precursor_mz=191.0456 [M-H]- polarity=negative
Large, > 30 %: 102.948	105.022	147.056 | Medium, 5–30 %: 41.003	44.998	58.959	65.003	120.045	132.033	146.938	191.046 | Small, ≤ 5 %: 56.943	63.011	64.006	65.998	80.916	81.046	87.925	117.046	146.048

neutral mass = 192.0535
formula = C9H8N2O3
fragments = 147.056 C8H7N2O-, 132.033 C7H4N2O-, 44.998 CHO2-
smiles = Cn1cc(-c2ccc(C(=O)O)o2)cn1
instrument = Orbitrap ID-X, MSn scans merged into one pseudo-MS2
collision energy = stepped or merged NCE 15/20/40/60
